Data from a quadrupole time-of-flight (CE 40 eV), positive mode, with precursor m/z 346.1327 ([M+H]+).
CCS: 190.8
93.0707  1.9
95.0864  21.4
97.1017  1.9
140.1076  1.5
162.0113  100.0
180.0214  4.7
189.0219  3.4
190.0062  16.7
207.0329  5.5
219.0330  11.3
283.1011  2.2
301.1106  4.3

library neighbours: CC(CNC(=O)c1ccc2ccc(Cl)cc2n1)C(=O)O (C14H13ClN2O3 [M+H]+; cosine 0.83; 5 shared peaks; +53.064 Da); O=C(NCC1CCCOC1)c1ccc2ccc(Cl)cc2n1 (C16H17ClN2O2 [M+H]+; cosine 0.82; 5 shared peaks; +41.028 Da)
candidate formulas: C18H20ClN3O2 (+3.0 ppm), C13H25F2NO3S2 (+3.0 ppm), C17H20N3O3P (+3.5 ppm), C11H17ClFN9O (+7.4 ppm), C15H21ClF5N (-8.2 ppm); 64 CHNOPSFCl formulas within 10 ppm
formula: C18H20ClN3O2
precursor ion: C18H21ClN3O2+
fragments: 190.0062 C10H5ClNO+, 162.0113 C9H5ClN+, 95.0864 C7H11+
smiles: NC(=O)C1CCC(CNC(=O)c2ccc3ccc(Cl)cc3n2)CC1
name: N-[(4-carbamoylcyclohexyl)methyl]-7-chloroquinoline-2-carboxamide
